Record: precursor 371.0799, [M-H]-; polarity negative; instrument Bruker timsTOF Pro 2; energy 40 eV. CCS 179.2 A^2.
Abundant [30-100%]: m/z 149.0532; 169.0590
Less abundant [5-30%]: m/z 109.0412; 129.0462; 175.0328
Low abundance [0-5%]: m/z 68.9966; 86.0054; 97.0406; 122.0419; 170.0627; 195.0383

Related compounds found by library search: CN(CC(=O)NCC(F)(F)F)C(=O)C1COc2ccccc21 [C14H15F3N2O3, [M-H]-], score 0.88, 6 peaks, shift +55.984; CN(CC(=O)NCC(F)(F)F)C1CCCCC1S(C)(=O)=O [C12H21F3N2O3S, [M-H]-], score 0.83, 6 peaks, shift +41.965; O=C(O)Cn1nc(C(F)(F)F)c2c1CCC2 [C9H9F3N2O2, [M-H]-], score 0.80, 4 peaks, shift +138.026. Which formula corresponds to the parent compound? C15H15F3N4O2S. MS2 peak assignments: 195.0383 C6H6F3N2O2-, 175.0328 C6H5F2N2O2-, 169.0590 C5H8F3N2O-, 149.0532 C5H7F2N2O-, 109.0412 C5H5N2O-. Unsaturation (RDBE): 9. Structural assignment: CC(NC(=O)Nc1csnc1-c1ccccc1)C(=O)NCC(F)(F)F. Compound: 2-{[(3-phenyl-1,2-thiazol-4-yl)carbamoyl]amino}-N-(2,2,2-trifluoroethyl)propanamide.
